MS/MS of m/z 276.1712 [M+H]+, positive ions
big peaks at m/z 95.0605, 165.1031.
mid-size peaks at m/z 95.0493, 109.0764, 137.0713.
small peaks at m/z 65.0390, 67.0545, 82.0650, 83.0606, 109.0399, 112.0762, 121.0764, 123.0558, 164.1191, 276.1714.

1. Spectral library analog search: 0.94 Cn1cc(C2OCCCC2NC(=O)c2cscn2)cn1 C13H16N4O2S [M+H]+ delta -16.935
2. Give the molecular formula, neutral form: C15H21N3O2
3. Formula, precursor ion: C15H22N3O2+
4. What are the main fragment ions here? 165.1031 C9H13N2O+, 95.0605 C5H7N2+, 95.0493 C6H7O+
5. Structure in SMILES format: c1c(C2OCCCC2NC(=O)C2=CCCC2)cnn1C
6. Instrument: Bruker timsTOF Pro 2
7. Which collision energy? stepped 20/40/60 eV
8. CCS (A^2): 167.4
